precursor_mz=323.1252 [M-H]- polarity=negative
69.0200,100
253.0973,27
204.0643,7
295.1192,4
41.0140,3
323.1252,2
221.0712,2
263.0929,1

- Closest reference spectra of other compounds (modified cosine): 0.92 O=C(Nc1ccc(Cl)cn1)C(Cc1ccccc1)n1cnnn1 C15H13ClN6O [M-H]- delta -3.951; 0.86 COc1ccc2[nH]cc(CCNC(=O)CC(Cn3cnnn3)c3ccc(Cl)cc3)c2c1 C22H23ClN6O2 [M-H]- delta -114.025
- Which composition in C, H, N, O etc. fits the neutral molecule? C16H16N6O2
- Give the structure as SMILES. COc1ncccc1NC(=O)C(Cc1ccccc1)n1cnnn1
- Instrument: Orbitrap ID-X
- Collision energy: NCE 20%
